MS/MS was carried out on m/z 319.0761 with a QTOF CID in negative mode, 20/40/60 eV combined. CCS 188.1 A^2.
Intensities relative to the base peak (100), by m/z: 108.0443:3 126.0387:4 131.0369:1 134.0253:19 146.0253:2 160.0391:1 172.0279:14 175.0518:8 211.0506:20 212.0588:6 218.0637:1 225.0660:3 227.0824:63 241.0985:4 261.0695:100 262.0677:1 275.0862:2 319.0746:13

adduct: [M-H]-
formula: C15H16N2O4S
groups: carboxylic acid; amide; benzene ring; thiazole
smiles: CC(C)c1nc(C(=O)Nc2cccc(OCC(=O)O)c2)cs1
